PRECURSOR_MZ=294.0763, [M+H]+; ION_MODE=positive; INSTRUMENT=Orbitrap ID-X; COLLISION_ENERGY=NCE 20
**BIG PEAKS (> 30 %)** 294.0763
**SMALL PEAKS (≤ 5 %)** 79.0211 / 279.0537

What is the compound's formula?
C17H11NO4
Assign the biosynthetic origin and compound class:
Alkaloids; Tyrosine alkaloids; Aporphine alkaloids
2D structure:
COc1cccc2c1cc1c3c(cc4c(c32)OCO4)C(=O)N1
What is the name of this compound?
Aristololactam
Family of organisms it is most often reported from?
Aristolochiaceae
